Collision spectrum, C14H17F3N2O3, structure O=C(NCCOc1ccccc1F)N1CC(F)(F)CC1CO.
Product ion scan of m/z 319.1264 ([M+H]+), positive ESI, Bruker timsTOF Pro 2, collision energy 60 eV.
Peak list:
strong: 80.0500 / 100.0562 [C5H7FN+] / 120.0626 [C5H8F2N+] | medium: 73.0457 [C4H6F+] / 74.0406 [C3H5FN+] / 81.0340 [C5H5O+] / 100.0201 / 138.0738 [C5H10F2NO+]
Ion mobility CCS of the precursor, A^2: 167.1
